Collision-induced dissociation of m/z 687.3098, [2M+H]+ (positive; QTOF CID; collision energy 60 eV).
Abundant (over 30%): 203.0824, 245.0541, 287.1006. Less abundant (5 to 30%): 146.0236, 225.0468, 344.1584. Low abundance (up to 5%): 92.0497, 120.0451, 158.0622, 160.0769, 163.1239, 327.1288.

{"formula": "C16H20F3N3O2", "rdbe": "7", "groups": "amide, urea, benzene ring, trifluoromethyl", "smiles": "C1CC1NC(=O)Nc1cccc(C(=O)N(CCC)CC(F)(F)F)c1", "name": "3-[(cyclopropylcarbamoyl)amino]-N-propyl-N-(2,2,2-trifluoroethyl)benzamide"}
